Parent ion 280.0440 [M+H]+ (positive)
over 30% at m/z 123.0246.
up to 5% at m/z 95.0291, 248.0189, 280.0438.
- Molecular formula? C13H10FNO3S
- Note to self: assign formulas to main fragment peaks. 123.0246 C7H4FO+; 95.0291 C6H4F+
- Which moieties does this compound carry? ester, amide, methoxy, benzene ring, thiophene, aryl fluoride
- Which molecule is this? methyl 5-(3-fluorobenzamido)thiophene-3-carboxylate
- Identify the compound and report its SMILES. c1c(C(=O)OC)csc1NC(=O)c1cccc(F)c1
- Which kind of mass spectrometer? Bruker timsTOF Pro 2
- CE: 20 eV
- CCS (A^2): 163.4
